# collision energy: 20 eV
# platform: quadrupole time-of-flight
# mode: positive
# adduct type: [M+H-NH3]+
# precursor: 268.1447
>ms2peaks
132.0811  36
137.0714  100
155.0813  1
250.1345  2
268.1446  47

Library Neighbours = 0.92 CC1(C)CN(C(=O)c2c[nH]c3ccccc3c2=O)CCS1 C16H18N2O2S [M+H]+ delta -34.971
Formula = C16H20N4O
Rdbe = 9
Smiles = CC(C)c1nc(C(=O)NC2Cc3ccccc3C2N)c[nH]1
Name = N-[(1R,2R)-1-amino-2,3-dihydro-1H-inden-2-yl]-2-(propan-2-yl)-1H-imidazole-4-carboxamide
